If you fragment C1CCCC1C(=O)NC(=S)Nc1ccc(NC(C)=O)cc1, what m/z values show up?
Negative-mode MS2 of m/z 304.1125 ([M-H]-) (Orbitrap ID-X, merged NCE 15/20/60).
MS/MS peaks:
57.9751 (11, CNS-), 112.0762 (16, C6H10NO-), 117.0452 (9, C7H5N2-), 149.0171 (27, C7H5N2S-), 158.0352 (75), 159.0555 (23), 173.0586 (30), 174.0665 (5), 191.0277 (100, C9H7N2OS-), 245.1287 (14), 270.1240 (95), 304.1115 (30, C15H18N3O2S-)
